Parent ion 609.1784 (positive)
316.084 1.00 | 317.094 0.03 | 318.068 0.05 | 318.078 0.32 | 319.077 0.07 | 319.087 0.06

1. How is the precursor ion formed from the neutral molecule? [2M+Na]+
2. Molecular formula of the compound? C14H16ClN3O2
3. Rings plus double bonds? 8
4. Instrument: Bruker timsTOF Pro 2
5. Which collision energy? 20 eV
